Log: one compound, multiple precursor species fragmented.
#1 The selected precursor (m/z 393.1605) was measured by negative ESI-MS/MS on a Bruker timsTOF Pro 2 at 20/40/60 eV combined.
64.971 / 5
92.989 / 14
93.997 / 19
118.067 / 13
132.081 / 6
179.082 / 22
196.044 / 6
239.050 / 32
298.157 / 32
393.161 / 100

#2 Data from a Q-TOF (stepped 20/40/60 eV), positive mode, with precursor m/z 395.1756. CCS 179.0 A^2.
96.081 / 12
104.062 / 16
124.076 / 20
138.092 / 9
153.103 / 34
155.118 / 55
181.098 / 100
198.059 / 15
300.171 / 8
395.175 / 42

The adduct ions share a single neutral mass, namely 394.1678 from 393.1605 as [M-H]-; 394.1683 from 395.1756 as [M+H]+.
formula: C18H26N4O4S
fragments: from the [M-H]- precursor, 298.157 C17H20N3O2-, 179.082 C9H11N2O2-, 118.067 C8H8N-, 93.997 CH4NO2S-, 92.989 CH3NO2S-
smiles: c1(CS(=O)(=O)NC)ccc(CNC(=O)N2CCCC3C(=O)N(C)CC32)cc1
